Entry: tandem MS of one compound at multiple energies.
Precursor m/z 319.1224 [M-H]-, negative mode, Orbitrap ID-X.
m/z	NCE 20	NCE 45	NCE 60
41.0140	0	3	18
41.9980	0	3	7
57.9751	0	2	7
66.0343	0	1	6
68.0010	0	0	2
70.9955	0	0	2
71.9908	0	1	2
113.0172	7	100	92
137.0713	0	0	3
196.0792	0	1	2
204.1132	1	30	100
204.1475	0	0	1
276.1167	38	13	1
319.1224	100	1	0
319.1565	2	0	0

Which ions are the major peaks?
276.1167 C14H18N3OS-, 113.0172 C4H5N2S-
Write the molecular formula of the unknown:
C15H20N4O2S
Inferred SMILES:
CC(C)CC(C(=O)Nc1nc(CC(N)=O)cs1)n1cccc1
What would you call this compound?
N-[4-(2-amino-2-oxoethyl)-1,3-thiazol-2-yl]-4-methyl-2-(1H-pyrrol-1-yl)pentanamide
